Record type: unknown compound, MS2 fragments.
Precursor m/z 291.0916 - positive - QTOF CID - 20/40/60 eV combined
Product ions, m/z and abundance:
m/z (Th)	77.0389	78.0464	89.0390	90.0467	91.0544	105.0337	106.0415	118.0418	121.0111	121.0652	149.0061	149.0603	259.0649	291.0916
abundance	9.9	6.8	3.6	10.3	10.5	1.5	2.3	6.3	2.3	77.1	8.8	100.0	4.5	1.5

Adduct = [M+H]+
Formula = C13H14N4O2S
Smiles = COC(=O)c1ccc(CSc2nnnn2C2CC2)cc1
